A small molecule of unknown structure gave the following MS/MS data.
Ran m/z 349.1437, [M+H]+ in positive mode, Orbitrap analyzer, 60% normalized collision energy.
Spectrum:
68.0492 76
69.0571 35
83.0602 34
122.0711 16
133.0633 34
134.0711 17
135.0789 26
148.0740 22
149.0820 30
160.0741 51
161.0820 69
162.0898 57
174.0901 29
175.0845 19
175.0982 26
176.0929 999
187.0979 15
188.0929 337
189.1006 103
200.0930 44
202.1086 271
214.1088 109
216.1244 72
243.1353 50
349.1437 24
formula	C15H20N6O2S
smiles	Cc1cnn(-c2cc(N3CCN(S(=O)(=O)C4CC4)CC3)ncn2)c1
name	4-[4-(cyclopropanesulfonyl)piperazin-1-yl]-6-(4-methyl-1H-pyrazol-1-yl)pyrimidine
